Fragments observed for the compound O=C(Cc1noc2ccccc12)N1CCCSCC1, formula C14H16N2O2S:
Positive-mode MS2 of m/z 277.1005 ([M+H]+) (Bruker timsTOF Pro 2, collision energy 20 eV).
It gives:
277.0995 999 C14H17N2O2S+
118.0685 872 C5H12NS+
160.0400 251 C9H6NO2+
132.0422 79 C8H6NO+
Ion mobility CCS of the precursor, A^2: 161.7
